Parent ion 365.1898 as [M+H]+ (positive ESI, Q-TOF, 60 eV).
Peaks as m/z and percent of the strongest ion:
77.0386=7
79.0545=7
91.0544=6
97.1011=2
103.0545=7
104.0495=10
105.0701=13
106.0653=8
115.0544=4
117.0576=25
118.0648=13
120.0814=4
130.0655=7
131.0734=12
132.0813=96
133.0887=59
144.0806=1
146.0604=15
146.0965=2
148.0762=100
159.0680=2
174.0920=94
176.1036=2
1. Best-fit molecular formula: C19H28N2O3S
2. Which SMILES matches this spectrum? c12ccc(S(=O)(=O)N(C)C3CCC(C)CC3)cc1CCCN2C(C)=O
3. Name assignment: 1-acetyl-N-methyl-N-(4-methylcyclohexyl)-1,2,3,4-tetrahydroquinoline-6-sulfonamide
